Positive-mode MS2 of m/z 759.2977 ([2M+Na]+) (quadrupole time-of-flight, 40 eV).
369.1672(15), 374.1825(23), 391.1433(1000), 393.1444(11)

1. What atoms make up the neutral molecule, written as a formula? C21H21FN2O3
